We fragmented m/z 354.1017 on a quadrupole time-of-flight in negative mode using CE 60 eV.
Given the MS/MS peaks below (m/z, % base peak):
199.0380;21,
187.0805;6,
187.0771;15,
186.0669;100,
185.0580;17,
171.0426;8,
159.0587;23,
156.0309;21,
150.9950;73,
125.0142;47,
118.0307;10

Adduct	[M-H]-
Formula	C19H18ClN3O2
Smiles	COc1cccc(-c2cc(NC(=O)Cc3ccc(Cl)cc3)n(C)n2)c1
